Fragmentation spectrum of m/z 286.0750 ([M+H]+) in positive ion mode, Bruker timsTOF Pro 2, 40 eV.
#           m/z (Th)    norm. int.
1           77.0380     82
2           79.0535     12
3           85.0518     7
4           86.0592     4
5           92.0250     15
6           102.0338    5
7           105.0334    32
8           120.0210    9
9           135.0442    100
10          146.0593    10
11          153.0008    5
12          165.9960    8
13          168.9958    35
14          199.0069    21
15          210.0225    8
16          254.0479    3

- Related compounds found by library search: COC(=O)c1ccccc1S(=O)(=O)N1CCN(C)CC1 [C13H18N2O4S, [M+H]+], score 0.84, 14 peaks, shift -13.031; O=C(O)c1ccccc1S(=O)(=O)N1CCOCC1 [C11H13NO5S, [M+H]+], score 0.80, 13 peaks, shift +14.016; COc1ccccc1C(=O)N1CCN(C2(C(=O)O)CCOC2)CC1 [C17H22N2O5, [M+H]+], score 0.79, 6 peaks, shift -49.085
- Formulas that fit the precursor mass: C12H13ClFN3O2 (-1.1 ppm), C12H15NO5S (+2.2 ppm), C13H11N5OS (-2.5 ppm), C18H8FN3 (-8.8 ppm); 34 CHNOPSFCl formulas within 10 ppm
- What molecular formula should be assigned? C12H15NO5S
- 2D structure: c1cccc(C(=O)OC)c1S(=O)(=O)N1CCOCC1
